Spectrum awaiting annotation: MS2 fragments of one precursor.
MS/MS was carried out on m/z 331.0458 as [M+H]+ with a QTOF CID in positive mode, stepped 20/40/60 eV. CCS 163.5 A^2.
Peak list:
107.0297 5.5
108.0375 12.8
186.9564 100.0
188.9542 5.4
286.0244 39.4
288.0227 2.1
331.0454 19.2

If [M+H]+ is correct, the neutral compound is 331.0458 - 1.0073 = 330.0385 Da.
Allowing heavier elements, C13H16BrFN2O2 fits at +1.8 ppm (RDBE 6).
The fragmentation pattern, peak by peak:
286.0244 C12H14BrFNO+, loss of formamide (or NH3 + CO) (CH3NO)
186.9564 C7H5BrF+, loss of C6H12N2O2
108.0375 C7H5F+, loss of C6H12BrN2O2
107.0297 C7H4F+, loss of C6H13BrN2O2
Portions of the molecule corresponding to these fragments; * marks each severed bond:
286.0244 *C1C(C)OCCN1Cc1ccc(Br)cc1F
186.9564 *Cc1ccc(Br)cc1F
108.0375 *Cc1ccc(*)cc1F
107.0297 *Cc1ccc(*)cc1F
Taken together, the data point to CC1OCCN(Cc2ccc(Br)cc2F)C1C(N)=O (C13H16BrFN2O2).
